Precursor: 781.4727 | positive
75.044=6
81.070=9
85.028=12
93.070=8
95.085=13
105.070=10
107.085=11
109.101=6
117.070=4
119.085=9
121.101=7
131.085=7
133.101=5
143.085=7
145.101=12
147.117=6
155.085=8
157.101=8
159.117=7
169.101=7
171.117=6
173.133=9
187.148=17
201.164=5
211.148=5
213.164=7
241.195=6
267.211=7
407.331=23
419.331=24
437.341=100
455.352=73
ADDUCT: [M+H]+
NEUTRAL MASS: 780.4660
FORMULA: C42H68O13
FRAGMENTS: 455.352 C30H47O3+; 437.341 C30H45O2+; 419.331 C30H43O+
CLASS: Lipids and lipid-like molecules > Prenol lipids
NP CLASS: Terpenoids; Triterpenoids
SMILES: CC1OC(OC2CCC3(C)C(CCC4(C)C3C=CC3=C5CC(C)(C)CCC5(CO)C(O)CC34C)C2(C)CO)C(O)C(OC2OC(CO)C(O)C(O)C2O)C1O
NAME: saikosaponin B
REPORTED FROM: Bupleurum falcatum, Bupleurum smithii, Bupleurum chinense
INSTRUMENT: Orbitrap ID-X, MSn scans merged into one pseudo-MS2
COLLISION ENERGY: NCE 15/20/40/60 merged
